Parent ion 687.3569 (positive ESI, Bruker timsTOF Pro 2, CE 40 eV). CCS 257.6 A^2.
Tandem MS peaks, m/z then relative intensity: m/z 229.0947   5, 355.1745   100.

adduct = [2M+Na]+
neutral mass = 332.1848
formula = C17H24N4O3
groups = amide; methoxy; tertiary amine; benzene ring
smiles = c1cc(NC(=O)CN(C)Cc2nc(CC(C)C)no2)cc(OC)c1
